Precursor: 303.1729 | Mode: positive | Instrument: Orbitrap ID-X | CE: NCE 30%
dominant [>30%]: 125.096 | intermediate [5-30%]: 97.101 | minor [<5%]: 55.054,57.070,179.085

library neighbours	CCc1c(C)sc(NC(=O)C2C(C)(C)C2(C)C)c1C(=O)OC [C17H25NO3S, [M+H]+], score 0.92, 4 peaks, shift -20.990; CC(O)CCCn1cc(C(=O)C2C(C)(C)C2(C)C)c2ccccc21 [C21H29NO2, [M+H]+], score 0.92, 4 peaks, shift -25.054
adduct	[M+H]+
candidate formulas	C11H24F2N2O5 (+1.0 ppm), C14H26N2O3S (-2.6 ppm), C14H23F5O (-4.2 ppm), C14H23FN2O4 (+4.8 ppm); 10 CHNOPSFCl formulas within 5 ppm
formula	C14H26N2O3S
precursor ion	C14H27N2O3S+
fragments	125.096 C8H13O+, 97.101 C7H13+
smiles	CC1(C)C(C(=O)NCC2CCN(S(C)(=O)=O)C2)C1(C)C
